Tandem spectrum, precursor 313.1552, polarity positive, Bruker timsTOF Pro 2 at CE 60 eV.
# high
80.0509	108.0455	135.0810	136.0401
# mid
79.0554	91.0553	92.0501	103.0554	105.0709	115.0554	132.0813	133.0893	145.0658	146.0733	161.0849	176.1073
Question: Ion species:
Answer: [M+H]+
Question: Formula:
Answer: C18H20N2O3
Question: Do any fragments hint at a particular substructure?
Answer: 91.0553 = benzyl/tropylium
Question: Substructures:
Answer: amide; methoxy; benzene ring; pyridine
Question: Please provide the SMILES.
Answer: c1c(OC)ccc2c1CCCN(C(=O)c1c[nH]c(=O)cc1C)C2
Question: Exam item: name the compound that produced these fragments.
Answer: 5-(7-methoxy-2,3,4,5-tetrahydro-1H-2-benzazepine-2-carbonyl)-4-methyl-1,2-dihydropyridin-2-one
